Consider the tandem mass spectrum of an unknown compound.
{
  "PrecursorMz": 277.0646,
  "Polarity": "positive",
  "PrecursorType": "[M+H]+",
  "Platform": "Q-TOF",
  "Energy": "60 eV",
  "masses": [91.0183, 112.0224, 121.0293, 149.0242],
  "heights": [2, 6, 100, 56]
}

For [M+H]+ the neutral molecule weighs 277.0646 - 1.0073 = 276.0573.
formula_candidates=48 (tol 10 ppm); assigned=C13H12N2O3S; error=+1.7 ppm; rdbe=9
The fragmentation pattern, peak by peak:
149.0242 C8H5O3+, loss of C5H8N2S
121.0293 C7H5O2+, loss of C6H8N2OS
112.0224 C5H6NS+, loss of C8H7NO3
Annotation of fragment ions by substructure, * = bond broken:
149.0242 *C(=O)c1ccc2c(c1)OCO2
121.0293 *c1ccc2c(c1)OCO2
112.0224 *C(C)c1nccs1
Record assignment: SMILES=CC(NC(=O)c1ccc2c(c1)OCO2)c1nccs1; formula=C13H12N2O3S
